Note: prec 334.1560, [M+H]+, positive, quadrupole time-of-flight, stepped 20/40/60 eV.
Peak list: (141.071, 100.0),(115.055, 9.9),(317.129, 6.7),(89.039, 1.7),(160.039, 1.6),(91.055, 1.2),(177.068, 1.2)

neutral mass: 333.1477
precursor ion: C20H20N3O2+
fragments: 317.129 C20H17N2O2+; 141.071 C11H9+
neutral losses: H3N (ammonia) to 317.129
formula: C20H19N3O2
rdbe: 13
groups: amide; urea; benzene ring
smiles: NC(=O)c1cccc(CNC(=O)NCc2ccc3ccccc3c2)c1
